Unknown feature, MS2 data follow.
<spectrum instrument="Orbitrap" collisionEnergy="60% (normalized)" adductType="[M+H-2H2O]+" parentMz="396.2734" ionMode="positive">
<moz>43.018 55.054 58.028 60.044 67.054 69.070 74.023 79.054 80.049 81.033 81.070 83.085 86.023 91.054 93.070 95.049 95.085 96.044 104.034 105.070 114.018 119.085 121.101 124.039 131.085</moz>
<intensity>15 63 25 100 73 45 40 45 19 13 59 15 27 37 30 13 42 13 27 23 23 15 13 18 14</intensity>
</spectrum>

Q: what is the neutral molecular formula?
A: C22H41NO7
Q: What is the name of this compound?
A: Fumifungin
Q: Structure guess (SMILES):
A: CCCCCCC(O)CCCCCCC=CC(O)C(OC(C)=O)C(O)C(N)C(=O)O
Q: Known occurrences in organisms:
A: Aspergillus fumigatus
